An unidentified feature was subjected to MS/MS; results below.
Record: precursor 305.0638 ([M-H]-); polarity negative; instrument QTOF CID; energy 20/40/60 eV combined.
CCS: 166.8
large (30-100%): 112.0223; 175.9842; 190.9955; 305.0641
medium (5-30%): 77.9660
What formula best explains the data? C11H18N2O4S2
Does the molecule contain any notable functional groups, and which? carboxylic acid, sulfonamide, thiazole
Annotated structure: CCc1ncc(S(=O)(=O)NC(CC(C)C)C(=O)O)s1
